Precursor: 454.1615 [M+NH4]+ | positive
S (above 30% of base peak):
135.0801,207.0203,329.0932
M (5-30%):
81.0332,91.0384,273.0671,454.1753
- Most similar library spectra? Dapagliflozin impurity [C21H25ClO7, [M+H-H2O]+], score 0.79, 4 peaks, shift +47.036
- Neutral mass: 436.1289
- Formula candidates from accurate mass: C22H26FO4PS (+0.8 ppm), C16H18ClFN10O2 (-2.3 ppm), C22H25ClO7 (-2.8 ppm), C15H24F4N2O6S (-3.3 ppm), C10H22ClF5N6O5 (+3.8 ppm); 137 CHNOPSFCl formulas within 5 ppm
- Formula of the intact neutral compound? C22H25ClO7
- Which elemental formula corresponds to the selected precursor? C22H29ClNO7+
- Seeing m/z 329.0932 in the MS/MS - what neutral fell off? C3H11NO4
- Which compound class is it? Benzenoids > Benzene and substituted derivatives > Diphenylmethanes
- Substructure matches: alcohol; benzene ring; aryl chloride
- SMILES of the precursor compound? CCOc1ccc(Cc2cc(C34OCC(CO)(O3)C(O)C(O)C4O)ccc2Cl)cc1
- Putative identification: Ertugliflozin
- Instrument: Orbitrap ID-X
- Energy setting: 20% (normalized)
